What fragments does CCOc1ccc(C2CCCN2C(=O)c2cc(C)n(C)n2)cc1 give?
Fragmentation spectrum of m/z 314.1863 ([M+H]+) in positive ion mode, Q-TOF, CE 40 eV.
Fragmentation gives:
217.044   15
147.081   20
132.058   3
129.070   2
123.056   100
119.086   6
107.049   6
91.054   5
CCS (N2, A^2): 176.5
